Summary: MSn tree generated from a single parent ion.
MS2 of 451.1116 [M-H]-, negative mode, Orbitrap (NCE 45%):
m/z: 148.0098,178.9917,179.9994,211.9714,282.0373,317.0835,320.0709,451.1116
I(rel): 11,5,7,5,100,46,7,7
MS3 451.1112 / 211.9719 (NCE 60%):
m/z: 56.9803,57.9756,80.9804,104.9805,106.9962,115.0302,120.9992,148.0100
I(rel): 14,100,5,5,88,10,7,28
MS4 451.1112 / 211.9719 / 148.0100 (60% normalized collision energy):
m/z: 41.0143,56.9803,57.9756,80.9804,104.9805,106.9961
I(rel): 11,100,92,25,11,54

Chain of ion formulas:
C19H23N4O5S2-, minus C12H19N2O3 gives C7H4N2O2S2-, minus O2S gives C7H4N2S-
1. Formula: C19H24N4O5S2
2. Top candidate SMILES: COCCN1CC(C(=O)Nc2nc3ccc(S(=O)(=O)N4CCCC4)cc3s2)CC1=O
